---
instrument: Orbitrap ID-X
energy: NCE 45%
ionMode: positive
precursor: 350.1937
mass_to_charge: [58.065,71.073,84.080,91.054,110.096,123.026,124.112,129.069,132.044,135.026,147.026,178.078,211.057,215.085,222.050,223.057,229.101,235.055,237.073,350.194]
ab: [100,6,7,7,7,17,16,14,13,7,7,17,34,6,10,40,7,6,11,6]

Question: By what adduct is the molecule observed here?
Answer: [M+H-H2O]+
Question: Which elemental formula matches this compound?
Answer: C23H29NOS
Question: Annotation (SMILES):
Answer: CN(C)CC1CCCCC1C1(O)c2ccccc2CSc2ccccc21
